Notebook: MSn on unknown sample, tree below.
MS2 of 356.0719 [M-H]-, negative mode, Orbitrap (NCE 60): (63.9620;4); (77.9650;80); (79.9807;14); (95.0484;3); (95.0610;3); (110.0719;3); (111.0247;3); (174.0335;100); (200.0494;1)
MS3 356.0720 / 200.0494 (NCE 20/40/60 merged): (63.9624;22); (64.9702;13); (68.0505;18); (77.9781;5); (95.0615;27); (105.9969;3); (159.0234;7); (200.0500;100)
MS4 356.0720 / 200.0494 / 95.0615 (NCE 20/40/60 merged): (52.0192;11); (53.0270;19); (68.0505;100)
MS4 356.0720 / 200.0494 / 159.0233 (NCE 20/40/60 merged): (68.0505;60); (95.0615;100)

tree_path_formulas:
C14H15FN3O5S-, minus C7H5FO3 gives C7H10N3O2S-, minus C2H3NO2S gives C5H7N2-
C14H15FN3O5S-, minus C7H5FO3 gives C7H10N3O2S-, minus C2H3N gives C5H7N2O2S-
1. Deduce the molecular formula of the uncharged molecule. C14H16FN3O5S
2. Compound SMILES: Cc1cnn(C)c1S(=O)(=O)NCC(Oc1ccc(F)cc1)C(=O)O
